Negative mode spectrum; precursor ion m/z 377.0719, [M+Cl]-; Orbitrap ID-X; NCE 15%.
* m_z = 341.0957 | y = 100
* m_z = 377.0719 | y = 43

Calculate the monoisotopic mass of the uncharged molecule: 342.1038. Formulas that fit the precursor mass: C10H22N4O5S2 (-1.9 ppm), C9H17F2N6O4P (+2.3 ppm), C10H14N8O6 (-3.3 ppm), C18H18N2O3S (-3.8 ppm), C10H20ClFN6O2S (-4.7 ppm); 45 CHNOPSFCl formulas within 5 ppm. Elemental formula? C18H18N2O3S. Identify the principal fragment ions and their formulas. 341.0957 C18H17N2O3S-. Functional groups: amide, sulfone, benzene ring, indole. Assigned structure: Cc1ccc(NC(=O)CS(=O)(=O)c2cn(C)c3ccccc23)cc1.
